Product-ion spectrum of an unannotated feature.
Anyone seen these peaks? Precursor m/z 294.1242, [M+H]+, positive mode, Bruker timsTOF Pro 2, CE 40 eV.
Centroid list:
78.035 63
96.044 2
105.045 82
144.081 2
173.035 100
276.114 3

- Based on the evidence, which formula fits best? C17H15N3O2
- What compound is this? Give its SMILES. Cc1ccc(C)c(NC(=O)c2cnc3ccccn3c2=O)c1
